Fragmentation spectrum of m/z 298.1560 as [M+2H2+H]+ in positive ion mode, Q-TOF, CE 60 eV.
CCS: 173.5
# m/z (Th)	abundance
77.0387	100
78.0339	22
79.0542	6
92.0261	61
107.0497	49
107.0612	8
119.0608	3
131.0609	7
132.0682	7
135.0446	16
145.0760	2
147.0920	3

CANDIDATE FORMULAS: C10H20F4NO2P (+2.2 ppm), C16H20ClNO2 (-2.8 ppm), C11H17F2N3O4 (-4.4 ppm), C12H13F2N7 (-9.0 ppm); 27 CHNOPSFCl formulas within 10 ppm
FORMULA: C16H20ClNO2
FRAGMENTS: 135.0446 C8H7O2+; 107.0497 C7H7O+; 79.0542 C6H7+; 78.0339 C5H4N+; 77.0387 C6H5+
SMILES: O=C(N1CCCC(O)C1)C1(c2cccc(Cl)c2)CCC1
NAME: 1-[1-(3-chlorophenyl)cyclobutanecarbonyl]piperidin-3-ol
